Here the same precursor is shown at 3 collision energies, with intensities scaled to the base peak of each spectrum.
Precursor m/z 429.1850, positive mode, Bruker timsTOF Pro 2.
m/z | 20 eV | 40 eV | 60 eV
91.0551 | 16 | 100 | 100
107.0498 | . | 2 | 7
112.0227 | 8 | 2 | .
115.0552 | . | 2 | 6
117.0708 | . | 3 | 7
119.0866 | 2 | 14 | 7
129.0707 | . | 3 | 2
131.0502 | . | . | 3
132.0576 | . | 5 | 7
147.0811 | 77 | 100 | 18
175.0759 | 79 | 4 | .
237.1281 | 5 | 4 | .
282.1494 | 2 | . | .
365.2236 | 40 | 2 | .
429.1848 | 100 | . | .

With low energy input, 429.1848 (C23H29N2O4S+) is the prominent product ion; with high energy input, 91.0551 (C7H7+) is.
{"adduct": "[M+H]+", "fragments": "175.0759 C11H11O2+; 147.0811 C10H11O+; 119.0866 C9H11+; 91.0551 C7H7+", "formula": "C23H28N2O4S", "name": "1-(2-methoxyphenyl)-N-(1-phenylmethanesulfonylpiperidin-4-yl)cyclopropane-1-carboxamide", "smiles": "COc1ccccc1C1(C(=O)NC2CCN(S(=O)(=O)Cc3ccccc3)CC2)CC1"}
